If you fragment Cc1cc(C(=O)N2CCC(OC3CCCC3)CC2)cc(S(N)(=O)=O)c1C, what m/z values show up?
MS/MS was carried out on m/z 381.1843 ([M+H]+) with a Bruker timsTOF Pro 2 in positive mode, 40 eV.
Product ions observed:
214.123 46 C14H16NO+
212.038 999 C9H10NO3S+
195.011 207 C9H7O3S+
167.016 60 C8H7O2S+
166.009 49 C8H6O2S+
149.006 36 C8H5OS+
131.050 44 C9H7O+
